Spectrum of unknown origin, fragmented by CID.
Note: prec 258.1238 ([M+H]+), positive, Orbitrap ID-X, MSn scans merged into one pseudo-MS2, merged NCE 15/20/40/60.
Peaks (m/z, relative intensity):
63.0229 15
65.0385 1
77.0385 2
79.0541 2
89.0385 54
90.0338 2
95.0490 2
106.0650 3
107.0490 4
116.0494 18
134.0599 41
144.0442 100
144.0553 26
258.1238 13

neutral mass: 257.1164
precursor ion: C14H16N3O2+
formula: C14H15N3O2
groups: amide; benzene ring; indole; pyrrolidine
smiles: NC(=O)C1CCN(C(=O)c2ccc3[nH]ccc3c2)C1
